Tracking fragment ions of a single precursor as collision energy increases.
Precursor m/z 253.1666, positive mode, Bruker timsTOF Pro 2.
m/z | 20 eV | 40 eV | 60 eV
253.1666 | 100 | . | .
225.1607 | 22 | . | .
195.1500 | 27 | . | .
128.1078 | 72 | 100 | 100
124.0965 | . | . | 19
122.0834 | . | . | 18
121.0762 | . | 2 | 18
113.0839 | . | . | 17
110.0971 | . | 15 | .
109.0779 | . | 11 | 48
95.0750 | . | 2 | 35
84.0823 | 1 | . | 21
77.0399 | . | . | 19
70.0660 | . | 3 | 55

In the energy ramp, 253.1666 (C12H21N4O2+) starts as the base peak and 128.1078 (C7H14NO+) ends as it.
So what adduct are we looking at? [M+H]+. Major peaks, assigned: 128.1078 C7H14NO+, 113.0839 C4H9N4+, 110.0971 C7H12N+, 95.0750 C6H9N+, 84.0823 C5H10N+, 70.0660 C4H8N+. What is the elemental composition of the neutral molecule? C12H20N4O2. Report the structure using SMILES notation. n1(C2COC2)cc(CN2CC(C)OC(C)C2)nn1.
